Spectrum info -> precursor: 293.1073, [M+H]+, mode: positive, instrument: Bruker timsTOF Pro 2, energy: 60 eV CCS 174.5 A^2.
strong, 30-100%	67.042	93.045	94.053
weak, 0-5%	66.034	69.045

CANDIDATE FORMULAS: C7H15F3N4O5 (+1.9 ppm), C13H16N4O2S (+2.1 ppm), C8H11F3N8O (-2.6 ppm), C8H16F4N4OS (+6.6 ppm), C14H17N2O3P (+8.0 ppm); 39 CHNOPSFCl formulas within 10 ppm
FORMULA: C13H16N4O2S
SMILES: O=S(=O)(Nc1cccnc1)c1cnn(C2CCCC2)c1
NAME: 1-cyclopentyl-N-(pyridin-3-yl)-1H-pyrazole-4-sulfonamide
